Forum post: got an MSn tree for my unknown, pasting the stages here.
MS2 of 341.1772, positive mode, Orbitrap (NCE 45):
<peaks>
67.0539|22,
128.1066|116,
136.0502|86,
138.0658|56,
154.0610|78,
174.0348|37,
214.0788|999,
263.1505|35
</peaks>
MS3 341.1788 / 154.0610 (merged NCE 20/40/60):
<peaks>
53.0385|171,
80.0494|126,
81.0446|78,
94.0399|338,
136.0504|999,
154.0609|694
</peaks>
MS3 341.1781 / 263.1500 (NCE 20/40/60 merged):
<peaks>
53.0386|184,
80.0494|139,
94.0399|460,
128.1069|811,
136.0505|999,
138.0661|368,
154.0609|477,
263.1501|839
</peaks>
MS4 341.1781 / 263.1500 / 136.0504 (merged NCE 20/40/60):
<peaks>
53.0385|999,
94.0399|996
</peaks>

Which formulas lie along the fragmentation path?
C16H23F2N4O2+, minus C10H15F2N gives C6H8N3O2+
C16H23F2N4O2+, minus C3H4F2 gives C13H19N4O2+, minus C7H13NO gives C6H6N3O+
ADDUCT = [M+H]+
FORMULA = C16H22F2N4O2
SMILES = CC1CC(C(F)F)n2ncc(C(=O)N3CCOC4CCCC43)c2N1
